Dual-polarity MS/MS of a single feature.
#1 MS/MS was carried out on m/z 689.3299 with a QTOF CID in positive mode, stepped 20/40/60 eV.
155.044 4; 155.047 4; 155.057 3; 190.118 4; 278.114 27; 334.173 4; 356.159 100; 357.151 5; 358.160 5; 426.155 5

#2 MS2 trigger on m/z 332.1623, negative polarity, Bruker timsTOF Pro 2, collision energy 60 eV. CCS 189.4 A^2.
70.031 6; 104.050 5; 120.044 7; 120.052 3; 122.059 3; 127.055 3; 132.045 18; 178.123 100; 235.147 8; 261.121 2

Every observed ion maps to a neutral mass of 333.1703 from 689.3299 as [2M+Na]+, 333.1696 from 332.1623 as [M-H]-.
Composition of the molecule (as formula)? C17H23N3O4
What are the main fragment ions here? from the [M-H]- precursor, 178.123 C11H16NO-, 132.045 C8H6NO-, 120.044 C7H6NO-, 104.050 C7H6N-, 70.031 C3H4NO-
SMILES: CC(C)(C)OCc1cccc(NC(=O)CN2CCC(=O)NC2=O)c1
